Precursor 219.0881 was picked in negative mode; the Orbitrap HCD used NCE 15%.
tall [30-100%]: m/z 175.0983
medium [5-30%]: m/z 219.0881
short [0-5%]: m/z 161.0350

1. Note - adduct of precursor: [M-H]-
2. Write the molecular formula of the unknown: C10H12N4O2
3. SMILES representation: CN(C)c1ncnc2c1cc(C(=O)O)n2C
